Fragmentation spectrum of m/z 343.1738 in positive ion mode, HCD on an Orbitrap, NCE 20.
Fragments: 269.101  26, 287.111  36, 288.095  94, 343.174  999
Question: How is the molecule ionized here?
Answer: [M+H]+
Question: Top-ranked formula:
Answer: C16H21F3N4O
Question: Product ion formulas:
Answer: 287.111 C12H14F3N4O+
Question: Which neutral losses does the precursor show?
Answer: C4H8 (butene) to 287.111
Question: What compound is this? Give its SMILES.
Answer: CC(C)(C)c1cc(C(F)(F)F)n2nc(C(=O)NCC(C)C)cc2n1
